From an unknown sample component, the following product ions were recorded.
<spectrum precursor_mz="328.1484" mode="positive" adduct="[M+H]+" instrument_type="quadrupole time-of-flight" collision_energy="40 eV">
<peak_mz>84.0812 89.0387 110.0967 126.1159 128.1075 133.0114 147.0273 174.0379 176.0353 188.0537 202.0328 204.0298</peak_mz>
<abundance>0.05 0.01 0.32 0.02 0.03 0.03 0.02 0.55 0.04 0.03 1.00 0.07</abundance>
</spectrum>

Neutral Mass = 327.1405
Precursor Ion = C18H22N3OS+
Formula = C18H21N3OS
Rdbe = 10
Groups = amide, tertiary amine, benzene ring, pyrrolidine, thiazole
Name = 2-methyl-4-{4-[3-(pyrrolidin-1-yl)azetidine-1-carbonyl]phenyl}-1,3-thiazole
Smiles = Cc1nc(-c2ccc(C(=O)N3CC(N4CCCC4)C3)cc2)cs1
